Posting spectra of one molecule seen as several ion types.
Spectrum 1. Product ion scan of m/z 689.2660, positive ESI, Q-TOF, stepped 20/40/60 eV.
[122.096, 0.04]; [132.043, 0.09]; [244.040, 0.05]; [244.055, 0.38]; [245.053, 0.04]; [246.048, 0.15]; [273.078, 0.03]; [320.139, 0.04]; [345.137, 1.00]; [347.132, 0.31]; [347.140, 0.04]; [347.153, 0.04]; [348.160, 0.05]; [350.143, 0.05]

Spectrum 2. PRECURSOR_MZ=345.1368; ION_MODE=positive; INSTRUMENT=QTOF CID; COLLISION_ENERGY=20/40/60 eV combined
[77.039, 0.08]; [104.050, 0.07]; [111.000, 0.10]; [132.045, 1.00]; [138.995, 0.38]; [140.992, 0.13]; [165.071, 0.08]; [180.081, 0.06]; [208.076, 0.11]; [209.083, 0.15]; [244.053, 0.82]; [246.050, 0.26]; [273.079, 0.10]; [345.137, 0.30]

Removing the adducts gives 344.1294 from 689.2660 as [2M+H]+; 344.1295 from 345.1368 as [M+H]+.
Q: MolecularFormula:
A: C19H21ClN2O2
Q: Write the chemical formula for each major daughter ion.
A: from the [2M+H]+ precursor, 345.137 C19H22ClN2O2+; 132.043 C8H6NO+
Q: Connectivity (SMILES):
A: O=C(Nc1cccc(CNC2CCOCC2)c1)c1ccccc1Cl
Q: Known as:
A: 2-chloro-N-(3-{[(oxan-4-yl)amino]methyl}phenyl)benzamide
